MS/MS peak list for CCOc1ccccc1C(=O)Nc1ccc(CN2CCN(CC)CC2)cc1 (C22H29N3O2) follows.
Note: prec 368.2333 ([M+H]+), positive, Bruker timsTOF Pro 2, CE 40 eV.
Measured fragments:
strong (>30%): 149.0602 [C9H9O2+] 121.0652 [C8H9O+]
medium (5-30%): 121.0289 [C7H5O2+] 131.0499 [C9H7O+]
weak (<5%): 93.0701 [C7H9+] 103.0547 [C8H7+]
Collision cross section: 202.6
